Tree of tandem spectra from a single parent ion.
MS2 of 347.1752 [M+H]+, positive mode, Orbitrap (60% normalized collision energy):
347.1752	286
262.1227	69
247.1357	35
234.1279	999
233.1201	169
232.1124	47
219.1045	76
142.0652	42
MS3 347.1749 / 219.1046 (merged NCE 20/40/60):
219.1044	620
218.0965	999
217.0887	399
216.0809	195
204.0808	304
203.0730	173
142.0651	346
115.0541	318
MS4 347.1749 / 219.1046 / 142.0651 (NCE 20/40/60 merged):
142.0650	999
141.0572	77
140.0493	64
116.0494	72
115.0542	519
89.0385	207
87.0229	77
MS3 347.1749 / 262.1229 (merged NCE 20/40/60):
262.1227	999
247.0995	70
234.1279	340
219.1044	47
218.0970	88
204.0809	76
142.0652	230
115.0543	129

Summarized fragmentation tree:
C22H23N2O2+, minus C6H10NO2 gives C16H13N+, minus C6H5 gives C10H8N+
C22H23N2O2+, minus C4H7NO gives C18H16NO+
FORMULA: C22H22N2O2
SMILES: Cc1ccc(-c2cc(C(=O)N3CCOCC3)c3cccc(C)c3n2)cc1
NAME: 8-methyl-2-(4-methylphenyl)-4-(4-morpholinylcarbonyl)quinoline
